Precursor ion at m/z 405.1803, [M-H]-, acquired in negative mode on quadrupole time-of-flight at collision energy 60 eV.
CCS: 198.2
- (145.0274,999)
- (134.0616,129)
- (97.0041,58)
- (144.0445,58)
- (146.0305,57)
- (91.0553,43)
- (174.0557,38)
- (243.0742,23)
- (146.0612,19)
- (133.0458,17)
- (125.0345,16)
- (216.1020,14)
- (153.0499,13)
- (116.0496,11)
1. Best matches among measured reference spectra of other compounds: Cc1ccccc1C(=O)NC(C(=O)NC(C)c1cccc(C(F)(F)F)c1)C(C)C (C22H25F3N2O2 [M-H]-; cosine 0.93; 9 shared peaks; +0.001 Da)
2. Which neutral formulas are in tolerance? C22H25F3N2O2 (+1.9 ppm), C11H29Cl2FN10O (-2.7 ppm), C21H27FN2O5 (-7.0 ppm), C25H22N6 (-7.4 ppm), C11H29F2N8O2PS (+8.8 ppm); 117 CHNOPSFCl formulas within 10 ppm
3. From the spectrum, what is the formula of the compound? C22H25F3N2O2
4. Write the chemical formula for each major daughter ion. 145.0274 C7H4F3-; 144.0445 C9H6NO-; 134.0616 C8H8NO-
5. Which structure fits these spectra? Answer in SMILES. Cc1ccccc1C(=O)NC(C(=O)NC(C)c1ccc(C(F)(F)F)cc1)C(C)C
